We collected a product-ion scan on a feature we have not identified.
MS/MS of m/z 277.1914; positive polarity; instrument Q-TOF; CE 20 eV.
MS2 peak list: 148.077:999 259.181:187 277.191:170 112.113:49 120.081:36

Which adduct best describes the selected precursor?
[M+H]+
Composition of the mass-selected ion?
C16H25N2O2+
Losses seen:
H2O (water) to 259.181
Formula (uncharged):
C16H24N2O2
Degrees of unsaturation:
6
SMILES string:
CC(C)(O)C1CCCN1C(=O)CCCc1ccccn1
